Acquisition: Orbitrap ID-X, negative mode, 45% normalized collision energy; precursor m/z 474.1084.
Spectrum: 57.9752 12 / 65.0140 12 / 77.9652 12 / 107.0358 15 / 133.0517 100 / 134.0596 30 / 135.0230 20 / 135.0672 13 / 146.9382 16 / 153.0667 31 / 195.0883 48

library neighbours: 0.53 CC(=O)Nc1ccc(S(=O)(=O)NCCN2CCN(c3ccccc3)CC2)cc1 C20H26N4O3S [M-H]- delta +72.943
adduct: [M-H]-
formula: C18H23F2N5O4S2
fragments: 135.0230 C3H7N2O2S-, 77.9652 NO2S-, 57.9752 CNS-
class: Thioethers / Aryl thioethers
smiles: CC(Nc1cc(NS(=O)(=O)N2CCC2)nc(SCc2cccc(F)c2F)n1)C(O)CO
